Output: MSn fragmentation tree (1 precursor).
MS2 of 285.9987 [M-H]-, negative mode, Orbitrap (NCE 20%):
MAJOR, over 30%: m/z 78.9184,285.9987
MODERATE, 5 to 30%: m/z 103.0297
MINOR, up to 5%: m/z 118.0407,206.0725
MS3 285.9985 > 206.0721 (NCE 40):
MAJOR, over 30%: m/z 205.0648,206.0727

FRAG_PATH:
C13H9BrN3- -(BrH)-> C13H8N3-
Empirical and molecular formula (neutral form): C13H10BrN3. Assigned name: 5-[(3-Bromophenyl)methylamino]pyridine-2-carbonitrile. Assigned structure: N#Cc1ccc(NCc2cccc(Br)c2)cn1.
